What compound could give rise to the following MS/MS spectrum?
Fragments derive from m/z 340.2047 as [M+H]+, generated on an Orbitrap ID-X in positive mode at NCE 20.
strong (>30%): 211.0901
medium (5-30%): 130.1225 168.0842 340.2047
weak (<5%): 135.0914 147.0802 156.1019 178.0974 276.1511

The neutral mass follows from [M+H]+ as 340.2047 - 1.0073 = 339.1974 Da.
Exam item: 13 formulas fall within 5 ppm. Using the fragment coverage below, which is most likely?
C15H31FNO4P -0.1 ppm, 84%
C16H31ClFNO3 -0.7 ppm, 82%
C12H30ClN7S +0.7 ppm, 75%
C17H29N3O2S -1.8 ppm, 99%
C10H26FN9OS +2.7 ppm, 23%
m/z 168.0842 -> C9H14NS+ (from C17H29N3O2S); no match within C15H31FNO4P.
Selected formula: C17H29N3O2S (error -1.8 ppm, RDBE 5).
Fragment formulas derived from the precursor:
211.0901 C10H15N2OS+, loss of C7H15NO
168.0842 C9H14NS+, loss of C8H16N2O2
135.0914 C8H11N2+, loss of C9H19NO2S
130.1225 C7H16NO+, loss of C10H14N2OS
Possible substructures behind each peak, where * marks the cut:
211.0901 *C(=O)NC(C)c1nc(C(C)(C)C)cs1
168.0842 *C(C)c1nc(C(C)(C)C)cs1
130.1225 *N(C)CC1CCOCC1
The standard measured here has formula C17H29N3O2S and structure CC(NC(=O)N(C)CC1CCOCC1)c1nc(C(C)(C)C)cs1.
